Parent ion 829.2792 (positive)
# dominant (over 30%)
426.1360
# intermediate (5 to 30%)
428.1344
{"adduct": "[2M+Na]+", "neutral_mass": "403.1467", "formula": "C22H21N5OS", "rdbe": "15", "instrument": "Bruker timsTOF Pro 2", "collision_energy": "stepped 20/40/60 eV"}
